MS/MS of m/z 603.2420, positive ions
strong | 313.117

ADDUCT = [2M+Na]+
FORMULA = C15H18N2O4
INSTRUMENT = Bruker timsTOF Pro 2
COLLISION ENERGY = stepped 20/40/60 eV
CCS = 234.8
